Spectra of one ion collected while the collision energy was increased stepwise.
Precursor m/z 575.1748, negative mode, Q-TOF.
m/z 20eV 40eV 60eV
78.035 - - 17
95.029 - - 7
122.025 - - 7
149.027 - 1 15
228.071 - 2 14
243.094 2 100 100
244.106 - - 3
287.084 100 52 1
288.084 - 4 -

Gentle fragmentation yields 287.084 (C15H12FN2O3-) as the main ion, while stronger fragmentation makes 243.094 (C14H12FN2O-) the main ion.
adduct: [2M-H]-
fragments: 287.084 C15H12FN2O3-, 243.094 C14H12FN2O-, 78.035 C5H4N-
formula: C15H13FN2O3
smiles: CC(NC(=O)c1ccnc(C(=O)O)c1)c1ccc(F)cc1
